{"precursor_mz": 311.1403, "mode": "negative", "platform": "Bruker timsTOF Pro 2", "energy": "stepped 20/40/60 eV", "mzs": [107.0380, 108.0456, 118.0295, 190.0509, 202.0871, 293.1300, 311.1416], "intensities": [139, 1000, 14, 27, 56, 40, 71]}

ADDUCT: [M-H]-
FORMULA: C18H20N2O3
FRAGMENTS: 202.0871 C12H12NO2-; 108.0456 C6H6NO-; 107.0380 C6H5NO-
SMILES: CC(NC(=O)CCC(=O)Nc1ccccc1O)c1ccccc1
